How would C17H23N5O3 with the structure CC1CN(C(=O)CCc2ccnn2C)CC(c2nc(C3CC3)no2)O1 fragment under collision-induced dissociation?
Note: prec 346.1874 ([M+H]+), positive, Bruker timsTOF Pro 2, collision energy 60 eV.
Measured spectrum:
BIG PEAKS (over 30%) | 95.061
MID-SIZE PEAKS (5 to 30%) | 137.071 109.076 100.076
SMALL PEAKS (up to 5%) | 72.082
CCS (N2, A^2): 175.3
